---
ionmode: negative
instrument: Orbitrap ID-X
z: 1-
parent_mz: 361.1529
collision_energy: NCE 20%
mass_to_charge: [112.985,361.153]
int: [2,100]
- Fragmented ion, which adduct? [M-H]-
- Assigned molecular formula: C18H18N8O
